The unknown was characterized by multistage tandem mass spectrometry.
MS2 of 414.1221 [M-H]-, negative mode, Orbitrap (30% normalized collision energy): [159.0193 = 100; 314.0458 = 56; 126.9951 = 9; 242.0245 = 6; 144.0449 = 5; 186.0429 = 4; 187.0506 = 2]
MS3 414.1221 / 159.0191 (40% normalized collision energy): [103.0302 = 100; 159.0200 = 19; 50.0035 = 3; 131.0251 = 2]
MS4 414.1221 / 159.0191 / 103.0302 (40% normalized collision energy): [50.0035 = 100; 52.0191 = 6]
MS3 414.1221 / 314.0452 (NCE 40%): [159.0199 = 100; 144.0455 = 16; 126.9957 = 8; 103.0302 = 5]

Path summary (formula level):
C21H21ClN3O4-, minus C13H18ClNO2 gives C8H3N2O2-, minus C2O2 gives C6H3N2-
FORMULA	C21H22ClN3O4
SMILES	CC(Oc1ccccc1Cl)C(=O)Nc1ccc2onc(CN3CCOCC3)c2c1
